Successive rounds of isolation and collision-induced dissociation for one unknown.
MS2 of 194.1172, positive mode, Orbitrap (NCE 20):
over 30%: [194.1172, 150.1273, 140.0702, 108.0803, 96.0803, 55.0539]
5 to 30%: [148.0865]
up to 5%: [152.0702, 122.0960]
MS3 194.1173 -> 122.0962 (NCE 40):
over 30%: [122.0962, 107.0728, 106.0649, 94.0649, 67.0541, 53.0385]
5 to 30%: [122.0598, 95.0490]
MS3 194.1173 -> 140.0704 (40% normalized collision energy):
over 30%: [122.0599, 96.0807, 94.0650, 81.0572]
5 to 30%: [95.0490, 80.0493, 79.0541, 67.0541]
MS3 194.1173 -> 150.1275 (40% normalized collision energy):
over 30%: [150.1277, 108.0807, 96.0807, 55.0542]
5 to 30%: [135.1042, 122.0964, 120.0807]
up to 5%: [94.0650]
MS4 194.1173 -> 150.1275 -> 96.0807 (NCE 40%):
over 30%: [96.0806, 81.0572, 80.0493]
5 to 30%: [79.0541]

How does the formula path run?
C11H16NO2+ -(C3H4O2)-> C8H12N+
C11H16NO2+ -(C4H6)-> C7H10NO2+
C11H16NO2+ -(CO2)-> C10H16N+ -(C4H6)-> C6H10N+
1. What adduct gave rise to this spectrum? [M+H]+
2. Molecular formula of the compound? C11H15NO2
3. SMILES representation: Cc1cc(C(=O)O)c(C)n1CC1CC1
4. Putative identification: 1-(cyclopropylmethyl)-2,5-dimethyl-1H-pyrrole-3-carboxylic acid
